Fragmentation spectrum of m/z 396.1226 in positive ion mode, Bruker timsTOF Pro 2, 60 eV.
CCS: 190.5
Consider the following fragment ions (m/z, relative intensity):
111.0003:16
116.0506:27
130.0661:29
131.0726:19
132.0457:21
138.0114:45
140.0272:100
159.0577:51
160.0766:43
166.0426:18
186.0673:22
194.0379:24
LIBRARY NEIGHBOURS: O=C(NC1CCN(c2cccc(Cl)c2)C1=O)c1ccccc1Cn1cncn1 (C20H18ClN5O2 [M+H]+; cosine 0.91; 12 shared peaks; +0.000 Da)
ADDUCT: [M+H]+
NEUTRAL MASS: 395.1149
FORMULA: C20H18ClN5O2
PRECURSOR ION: C20H19ClN5O2+
SMILES: O=C(NC1CCN(c2ccc(Cl)cc2)C1=O)c1ccccc1Cn1cncn1
